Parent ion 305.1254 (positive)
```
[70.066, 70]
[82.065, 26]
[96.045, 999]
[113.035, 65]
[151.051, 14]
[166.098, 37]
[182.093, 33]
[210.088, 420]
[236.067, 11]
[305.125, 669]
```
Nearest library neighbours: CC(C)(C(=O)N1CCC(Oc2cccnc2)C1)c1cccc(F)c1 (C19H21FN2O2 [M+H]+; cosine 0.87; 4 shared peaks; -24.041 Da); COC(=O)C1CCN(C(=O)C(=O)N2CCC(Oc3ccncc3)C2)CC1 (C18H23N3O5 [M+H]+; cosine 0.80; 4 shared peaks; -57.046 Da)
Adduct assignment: [M+H]+
Formulas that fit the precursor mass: C17H15F3N2 (-2.0 ppm), C14H16N4O4 (+3.2 ppm), C12H21FN4S2 (-3.4 ppm), C10H22ClFN2O5 (-6.6 ppm), C14H17ClN6 (-7.2 ppm); 41 CHNOPSFCl formulas within 10 ppm
Which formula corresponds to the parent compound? C14H16N4O4
Give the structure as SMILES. Cc1nn(CC(=O)N2CCC(Oc3ccncc3)C2)c(=O)o1
Instrument: Bruker timsTOF Pro 2
CE: 20 eV
CCS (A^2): 167.2
